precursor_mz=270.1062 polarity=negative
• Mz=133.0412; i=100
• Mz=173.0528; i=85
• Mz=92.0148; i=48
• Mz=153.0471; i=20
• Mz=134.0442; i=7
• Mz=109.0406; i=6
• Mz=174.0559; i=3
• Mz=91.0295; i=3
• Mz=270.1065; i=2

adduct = [M-H]-
candidate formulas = C12H15F2N3O2 (+0.9 ppm), C17H18ClN (+2.6 ppm), C14H22ClNS (-9.9 ppm); 18 CHNOPSFCl formulas within 10 ppm
formula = C12H15F2N3O2
groups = urea; pyridine
smiles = O=C(NCC1CC1)Nc1cccc(OCC(F)F)n1
name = 3-(cyclopropylmethyl)-1-[6-(2,2-difluoroethoxy)pyridin-2-yl]urea
instrument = Bruker timsTOF Pro 2
collision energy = stepped 20/40/60 eV
ccs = 164.1
